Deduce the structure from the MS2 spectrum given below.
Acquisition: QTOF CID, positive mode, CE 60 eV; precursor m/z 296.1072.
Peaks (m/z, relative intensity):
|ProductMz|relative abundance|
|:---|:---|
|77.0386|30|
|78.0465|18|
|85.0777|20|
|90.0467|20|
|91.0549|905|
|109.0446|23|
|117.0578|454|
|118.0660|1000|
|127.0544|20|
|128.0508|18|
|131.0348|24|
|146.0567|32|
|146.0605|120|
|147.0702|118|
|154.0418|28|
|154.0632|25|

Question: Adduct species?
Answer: [M+H]+
Question: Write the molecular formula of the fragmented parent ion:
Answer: C13H18N3O3S+
Question: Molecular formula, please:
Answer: C13H17N3O3S
Question: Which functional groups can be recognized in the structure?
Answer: lactam, primary amine, sulfonamide, benzene ring, pyrrolidine
Question: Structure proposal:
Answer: NC1CCN(S(=O)(=O)c2ccc3c(c2)C(=O)NCC3)C1
